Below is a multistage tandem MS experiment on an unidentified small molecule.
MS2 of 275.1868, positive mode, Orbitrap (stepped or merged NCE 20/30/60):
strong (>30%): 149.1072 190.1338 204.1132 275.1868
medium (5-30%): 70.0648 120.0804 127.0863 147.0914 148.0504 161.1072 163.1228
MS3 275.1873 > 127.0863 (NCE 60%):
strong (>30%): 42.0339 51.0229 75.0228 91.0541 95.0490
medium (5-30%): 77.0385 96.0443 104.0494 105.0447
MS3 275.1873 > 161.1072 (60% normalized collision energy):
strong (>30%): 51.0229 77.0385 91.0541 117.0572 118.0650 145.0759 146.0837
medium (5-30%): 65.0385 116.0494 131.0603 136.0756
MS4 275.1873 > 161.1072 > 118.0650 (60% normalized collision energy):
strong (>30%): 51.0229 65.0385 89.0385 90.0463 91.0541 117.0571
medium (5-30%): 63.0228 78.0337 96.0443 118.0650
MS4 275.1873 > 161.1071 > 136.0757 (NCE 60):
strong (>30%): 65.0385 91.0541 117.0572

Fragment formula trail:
C15H23N4O+ -(C9H12N2)-> C6H11N2O+
C15H23N4O+ -(C5H10N2O)-> C10H13N2+ -(C2H5N)-> C8H8N+
Ion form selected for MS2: [M+H]+
State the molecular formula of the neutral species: C15H22N4O
In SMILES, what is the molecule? C=CCNC(=O)CN1CCc2ccnc(N(C)C)c2C1
